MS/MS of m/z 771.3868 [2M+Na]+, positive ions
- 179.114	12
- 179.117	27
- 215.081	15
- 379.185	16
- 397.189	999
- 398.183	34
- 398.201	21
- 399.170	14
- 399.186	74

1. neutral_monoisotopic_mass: 374.1988
2. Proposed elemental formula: C16H30N4O4S
3. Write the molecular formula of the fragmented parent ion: C32H60N8NaO8S2+
4. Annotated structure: CS(=O)(=O)N1CCC(CNC(=O)NCC(=O)NC2CCCCC2)CC1
5. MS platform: Bruker timsTOF Pro 2
6. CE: 60 eV
7. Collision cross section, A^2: 267.5
